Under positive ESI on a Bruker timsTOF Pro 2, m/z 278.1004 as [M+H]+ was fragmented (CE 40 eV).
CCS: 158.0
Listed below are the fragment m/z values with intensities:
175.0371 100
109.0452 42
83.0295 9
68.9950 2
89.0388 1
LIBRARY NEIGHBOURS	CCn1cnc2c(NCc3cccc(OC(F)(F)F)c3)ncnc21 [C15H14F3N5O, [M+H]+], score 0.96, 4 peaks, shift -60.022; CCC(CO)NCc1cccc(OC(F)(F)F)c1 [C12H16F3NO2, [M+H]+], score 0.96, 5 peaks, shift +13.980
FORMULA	C12H14F3NO3
SMILES	CC(C(=O)O)N(C)Cc1cccc(OC(F)(F)F)c1
